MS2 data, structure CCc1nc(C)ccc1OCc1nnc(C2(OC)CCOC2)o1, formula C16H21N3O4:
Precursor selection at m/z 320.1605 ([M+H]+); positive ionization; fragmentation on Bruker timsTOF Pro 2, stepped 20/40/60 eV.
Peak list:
strong (>30%): 136.076 137.084 320.161
medium (5-30%): 123.068 138.092
weak (<5%): 80.050 81.058 94.065 109.053 122.061 150.092 176.095 193.098 220.109
Ion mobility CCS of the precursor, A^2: 176.1
